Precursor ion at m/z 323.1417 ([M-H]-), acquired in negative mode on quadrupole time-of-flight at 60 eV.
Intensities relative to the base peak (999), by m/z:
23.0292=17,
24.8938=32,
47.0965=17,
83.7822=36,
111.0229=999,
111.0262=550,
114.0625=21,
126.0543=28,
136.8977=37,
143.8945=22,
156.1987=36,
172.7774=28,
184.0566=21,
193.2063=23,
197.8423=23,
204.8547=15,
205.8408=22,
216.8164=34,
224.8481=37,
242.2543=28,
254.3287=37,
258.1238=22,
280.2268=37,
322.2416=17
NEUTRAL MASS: 324.1485
PRECURSOR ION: C16H20FN2O4-
FORMULA: C16H21FN2O4
RDBE: 7
GROUPS: amide; alcohol; benzene ring; piperidine; aryl fluoride
SMILES: CC(=O)N1CCCC(O)(C(=O)NCCOc2cccc(F)c2)C1
NAME: 1-acetyl-N-[2-(3-fluorophenoxy)ethyl]-3-hydroxypiperidine-3-carboxamide
